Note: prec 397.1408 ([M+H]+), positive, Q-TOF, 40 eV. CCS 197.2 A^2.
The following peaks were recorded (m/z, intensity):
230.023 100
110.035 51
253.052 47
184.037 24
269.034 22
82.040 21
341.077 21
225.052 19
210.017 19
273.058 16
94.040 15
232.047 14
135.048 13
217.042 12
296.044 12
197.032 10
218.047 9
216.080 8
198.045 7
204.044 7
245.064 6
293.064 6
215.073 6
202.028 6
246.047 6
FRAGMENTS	341.077 C13H9F4N6O+; 110.035 C4H4N3O+; 82.040 C3H4N3+
NEUTRAL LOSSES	C4H8 (butene) to 341.077
FORMULA	C17H16F4N6O
RDBE	11
GROUPS	amide, benzene ring, pyrazole, trifluoromethyl, aryl fluoride
SMILES	CC(C)(C)n1cc(NC(=O)c2nnn(-c3ccc(F)cc3)c2C(F)(F)F)cn1
